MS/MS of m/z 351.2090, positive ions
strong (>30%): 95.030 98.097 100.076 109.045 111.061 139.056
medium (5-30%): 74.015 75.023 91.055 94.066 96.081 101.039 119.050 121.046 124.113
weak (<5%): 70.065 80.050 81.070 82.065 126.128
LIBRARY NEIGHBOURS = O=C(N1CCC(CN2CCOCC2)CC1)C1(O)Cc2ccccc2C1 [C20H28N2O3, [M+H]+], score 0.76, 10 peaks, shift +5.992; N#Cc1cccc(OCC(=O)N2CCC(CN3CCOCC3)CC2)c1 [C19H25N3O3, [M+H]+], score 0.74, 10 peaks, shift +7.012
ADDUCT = [M+H]+
CANDIDATE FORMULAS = C18H32ClFO3 (-1.9 ppm), C19H30N2O2S (-3.1 ppm), C19H27FN2O3 (+3.3 ppm); 33 CHNOPSFCl formulas within 10 ppm
FORMULA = C19H27FN2O3
PRECURSOR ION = C19H28FN2O3+
FRAGMENTS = 100.076 C5H10NO+, 98.097 C6H12N+, 95.030 C6H4F+
SMILES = C(C1CCN(C(=O)C(C)Oc2cccc(F)c2)CC1)N1CCOCC1
INSTRUMENT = Bruker timsTOF Pro 2
COLLISION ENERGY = 60 eV
CCS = 177.9
